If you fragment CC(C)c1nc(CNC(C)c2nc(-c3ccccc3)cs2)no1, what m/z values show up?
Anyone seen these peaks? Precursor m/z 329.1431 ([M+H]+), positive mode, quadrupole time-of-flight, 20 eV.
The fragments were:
ABUNDANT: 188.054
LESS ABUNDANT: 162.038,168.114
LOW ABUNDANCE: 329.144
CCS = 177.0
